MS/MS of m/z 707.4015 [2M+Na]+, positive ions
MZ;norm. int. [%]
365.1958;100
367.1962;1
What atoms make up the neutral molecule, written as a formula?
C19H26N4O2
What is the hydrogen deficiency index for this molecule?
9
Instrument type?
Bruker timsTOF Pro 2
Collision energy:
20/40/60 eV combined
CCS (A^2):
275.8
